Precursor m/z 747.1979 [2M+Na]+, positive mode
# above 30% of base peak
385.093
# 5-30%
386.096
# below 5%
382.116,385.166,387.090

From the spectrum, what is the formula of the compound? C18H19ClN2O4. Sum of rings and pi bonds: 10. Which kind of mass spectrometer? Bruker timsTOF Pro 2. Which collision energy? stepped 20/40/60 eV. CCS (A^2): 264.6.
